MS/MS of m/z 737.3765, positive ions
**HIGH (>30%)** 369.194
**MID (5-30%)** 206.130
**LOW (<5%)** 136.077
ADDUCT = [2M+H]+
FORMULA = C20H24N4O3
FRAGMENTS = 369.194 C20H25N4O3+, 206.130 C11H16N3O+, 136.077 C8H10NO+
GROUPS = lactam; methoxy; tertiary amine; benzene ring; pyrimidine
NAME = 3-{3-ethyl-4-oxo-3H,4H,5H,6H,7H,8H-pyrido[3,4-d]pyrimidin-7-yl}-1-(2-methoxyphenyl)pyrrolidin-2-one
SMILES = CCn1cnc2c(c1=O)CCN(C1CCN(c3ccccc3OC)C1=O)C2
INSTRUMENT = Bruker timsTOF Pro 2
COLLISION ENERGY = 40 eV
CCS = 263.0
